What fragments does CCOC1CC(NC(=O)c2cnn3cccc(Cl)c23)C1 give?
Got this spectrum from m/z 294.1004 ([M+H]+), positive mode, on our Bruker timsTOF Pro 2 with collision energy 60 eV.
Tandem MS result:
> 123.9955/999
> 179.0016/997
> 151.0064/786
> 116.0373/579
> 115.0298/153
> 123.0000/97
> 90.0338/85
> 111.9960/51
> 96.9846/46
> 88.0181/37
> 89.0260/33
> 72.9847/25
